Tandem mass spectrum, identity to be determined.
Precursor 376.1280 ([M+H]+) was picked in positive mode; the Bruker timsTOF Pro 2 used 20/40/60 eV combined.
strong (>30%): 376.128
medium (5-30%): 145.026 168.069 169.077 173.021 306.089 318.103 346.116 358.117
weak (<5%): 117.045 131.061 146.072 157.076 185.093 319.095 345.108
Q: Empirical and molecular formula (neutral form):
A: C19H16F3N3O2
Q: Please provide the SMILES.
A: O=C(Nc1ccc2[nH]c(C3CCCO3)nc2c1)c1ccccc1C(F)(F)F
